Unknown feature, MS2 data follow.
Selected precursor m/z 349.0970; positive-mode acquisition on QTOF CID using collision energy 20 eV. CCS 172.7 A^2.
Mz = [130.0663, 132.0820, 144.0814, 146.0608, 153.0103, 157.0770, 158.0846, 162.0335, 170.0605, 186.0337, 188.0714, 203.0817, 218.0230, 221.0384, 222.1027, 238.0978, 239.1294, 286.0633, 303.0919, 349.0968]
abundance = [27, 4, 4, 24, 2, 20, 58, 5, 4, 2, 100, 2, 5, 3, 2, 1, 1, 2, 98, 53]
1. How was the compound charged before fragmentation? [M+H]+
2. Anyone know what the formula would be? C15H16N4O4S
3. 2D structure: c1(S(=O)(=O)NC(Cc2c[nH]c3ccccc23)C(=O)O)ccnn1C
4. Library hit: (2S)-3-(1H-indol-3-yl)-2-(1-methyl-1H-pyrazole-5-sulfonamido)propanoic acid
